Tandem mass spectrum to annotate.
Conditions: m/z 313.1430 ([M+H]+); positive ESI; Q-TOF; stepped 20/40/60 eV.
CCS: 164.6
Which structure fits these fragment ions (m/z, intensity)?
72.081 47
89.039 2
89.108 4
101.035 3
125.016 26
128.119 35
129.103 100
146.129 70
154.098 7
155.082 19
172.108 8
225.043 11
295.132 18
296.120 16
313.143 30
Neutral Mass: 312.1353
Precursor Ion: C14H22ClN4O2+
Fragments: 146.129 C6H16N3O+, 129.103 C6H13N2O+, 72.081 C4H10N+
Diagnostic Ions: 125.016 = chlorobenzyl
Formula: C14H21ClN4O2
Rdbe: 6
Groups: amide; primary amine; urea; benzene ring; aryl chloride
Smiles: CC(C)(N)CNC(=O)CNC(=O)NCc1ccc(Cl)cc1
